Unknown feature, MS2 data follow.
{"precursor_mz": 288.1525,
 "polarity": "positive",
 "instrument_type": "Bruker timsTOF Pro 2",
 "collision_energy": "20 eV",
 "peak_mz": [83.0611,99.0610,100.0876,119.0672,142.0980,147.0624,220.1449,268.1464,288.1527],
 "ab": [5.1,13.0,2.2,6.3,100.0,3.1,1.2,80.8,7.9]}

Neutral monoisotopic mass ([M+H]+): 288.1525 - 1.0073 = 287.1452 Da
Formula: C13H19F2N3O2, +2.4 ppm, RDBE 5 (one of 15 candidates at 10 ppm).
Taking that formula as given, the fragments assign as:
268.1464 C13H19FN3O2+, loss of hydrogen fluoride (FH)
142.0980 C6H12N3O+, loss of C7H8F2O
119.0672 C6H9F2+, loss of C7H11N3O2
99.0610 C6H8F+, loss of C7H12FN3O2
83.0611 C4H7N2+, loss of C9H13F2NO2
Pieces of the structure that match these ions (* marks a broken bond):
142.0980 *N(C)CCc1noc(C)n1
119.0672 *C1CCCC(F)(F)C1
The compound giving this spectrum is 3,3-difluoro-N-methyl-N-[2-(5-methyl-1,2,4-oxadiazol-3-yl)ethyl]cyclohexane-1-carboxamide, C13H19F2N3O2, SMILES Cc1nc(CCN(C)C(=O)C2CCCC(F)(F)C2)no1.
